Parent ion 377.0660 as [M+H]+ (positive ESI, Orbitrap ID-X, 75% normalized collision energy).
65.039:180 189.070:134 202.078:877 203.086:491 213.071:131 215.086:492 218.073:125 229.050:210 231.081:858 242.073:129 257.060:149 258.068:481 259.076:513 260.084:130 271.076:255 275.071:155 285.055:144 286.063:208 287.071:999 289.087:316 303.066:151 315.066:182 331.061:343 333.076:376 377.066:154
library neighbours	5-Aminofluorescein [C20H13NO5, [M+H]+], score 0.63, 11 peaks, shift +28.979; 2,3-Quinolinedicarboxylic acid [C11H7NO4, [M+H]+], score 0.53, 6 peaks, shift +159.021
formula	C21H12O7
class	Benzopyrans / 1-benzopyrans
smiles	O=C(O)c1ccc2c(c1)C(=O)OC21c2ccc(O)cc2Oc2cc(O)ccc21
name	5-Carboxyfluorescein
